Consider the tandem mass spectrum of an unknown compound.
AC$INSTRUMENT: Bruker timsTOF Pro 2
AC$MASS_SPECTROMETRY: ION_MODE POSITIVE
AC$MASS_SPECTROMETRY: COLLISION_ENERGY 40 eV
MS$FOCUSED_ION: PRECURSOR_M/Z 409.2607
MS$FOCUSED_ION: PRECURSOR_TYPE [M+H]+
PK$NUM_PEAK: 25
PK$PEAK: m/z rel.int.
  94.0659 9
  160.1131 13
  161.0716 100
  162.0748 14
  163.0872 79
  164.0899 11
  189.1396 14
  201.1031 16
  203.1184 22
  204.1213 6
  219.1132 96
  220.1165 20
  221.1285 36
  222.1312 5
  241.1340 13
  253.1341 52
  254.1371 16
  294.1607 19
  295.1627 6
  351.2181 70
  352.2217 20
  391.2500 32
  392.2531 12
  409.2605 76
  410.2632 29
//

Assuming [M+H]+, subtracting the adduct gives 409.2607 - 1.0073 = 408.2534 Da for the neutral.
Candidates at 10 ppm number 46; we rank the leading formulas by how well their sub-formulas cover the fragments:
C24H32N4O2 +2.2 ppm, 80%
C17H29FN10O +6.0 ppm, 75%
C22H37N2O3P -1.9 ppm, 71%
C17H32N10S +0.5 ppm, 69%
C23H37ClN2O2 -2.3 ppm, 69%
Top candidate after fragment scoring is C24H32N4O2 at +2.2 ppm with RDBE 11.
Annotated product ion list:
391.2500 C24H31N4O+, loss of water (H2O)
351.2181 C21H27N4O+, loss of C3H6O
294.1607 C18H20N3O+, loss of C6H13NO
253.1341 C16H17N2O+, loss of C8H16N2O
221.1285 C12H17N2O2+, loss of C12H16N2
219.1132 C12H15N2O2+, loss of C12H18N2
203.1184 C12H15N2O+, loss of C12H18N2O
163.0872 C9H11N2O+, loss of C15H22N2O
161.0716 C9H9N2O+, loss of C15H24N2O
Cleaved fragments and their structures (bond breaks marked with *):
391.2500 *C(C)CN(CC(*)C)c1ccc(C(=O)N2CCN(c3cccc(C)c3C)CC2)cn1
294.1607 *c1ccc(C(=O)N2CCN(c3cccc(C)c3C)CC2)cn1
221.1285 *C(=O)c1ccc(N2CC(C)OC(C)C2)nc1
219.1132 *C(=O)c1ccc(N2CC(C)OC(C)C2)nc1
We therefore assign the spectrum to Cc1cccc(N2CCN(C(=O)c3ccc(N4CC(C)OC(C)C4)nc3)CC2)c1C, a compound of formula C24H32N4O2.
